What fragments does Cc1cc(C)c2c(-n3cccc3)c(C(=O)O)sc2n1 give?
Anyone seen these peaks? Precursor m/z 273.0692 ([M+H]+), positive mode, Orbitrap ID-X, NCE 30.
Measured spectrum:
273.070:5[C14H13N2O2S+] 229.079:100[C13H13N2S+] 227.064:2[C13H11N2S+] 214.055:4[C12H10N2S+] 202.069:2 196.099:6 195.091:6 187.045:4 162.037:2[C9H8NS+]
